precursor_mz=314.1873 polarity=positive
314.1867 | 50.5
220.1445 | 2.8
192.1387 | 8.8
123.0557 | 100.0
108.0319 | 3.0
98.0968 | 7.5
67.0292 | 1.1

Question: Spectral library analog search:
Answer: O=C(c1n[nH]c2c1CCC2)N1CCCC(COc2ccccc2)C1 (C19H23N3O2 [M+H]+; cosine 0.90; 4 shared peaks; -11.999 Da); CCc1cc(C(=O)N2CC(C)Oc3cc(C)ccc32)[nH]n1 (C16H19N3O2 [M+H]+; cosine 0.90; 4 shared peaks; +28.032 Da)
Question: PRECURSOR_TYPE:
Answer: [M+H]+
Question: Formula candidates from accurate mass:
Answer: C9H25FN7O2P (+2.8 ppm), C18H23N3O2 (+3.2 ppm), C12H25F2N3O4 (-4.1 ppm), C15H27ClF3N (+5.1 ppm), C15H27N3O2S (-7.6 ppm); 26 CHNOPSFCl formulas within 10 ppm
Question: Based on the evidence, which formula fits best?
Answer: C18H23N3O2
Question: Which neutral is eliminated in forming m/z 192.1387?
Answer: C6H6N2O
Question: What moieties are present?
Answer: amide, benzene ring, piperidine, pyrazole
Question: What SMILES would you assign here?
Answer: CCc1cc(C(=O)N2CCC(COc3ccccc3)CC2)[nH]n1
Question: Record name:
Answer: 1-(3-ethyl-1H-pyrazole-5-carbonyl)-4-(phenoxymethyl)piperidine
Question: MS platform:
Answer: Bruker timsTOF Pro 2
Question: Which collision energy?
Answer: stepped 20/40/60 eV
Question: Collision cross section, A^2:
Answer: 181.8
